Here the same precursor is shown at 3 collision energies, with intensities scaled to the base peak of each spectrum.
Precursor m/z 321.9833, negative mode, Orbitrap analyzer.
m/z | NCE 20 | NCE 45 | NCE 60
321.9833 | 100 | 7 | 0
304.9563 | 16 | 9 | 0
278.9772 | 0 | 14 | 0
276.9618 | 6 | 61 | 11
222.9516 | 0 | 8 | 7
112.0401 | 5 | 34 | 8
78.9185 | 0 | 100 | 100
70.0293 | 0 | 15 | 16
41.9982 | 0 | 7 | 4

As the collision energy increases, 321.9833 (C12H9BrN3O3-) gives way to 78.9185 (Br-) as the dominant ion.
- How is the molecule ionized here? [M-H]-
- Give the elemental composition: C12H10BrN3O3
- Best-matching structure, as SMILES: O=C1CCC(N2Cc3cc(Br)cnc3C2=O)C(=O)N1
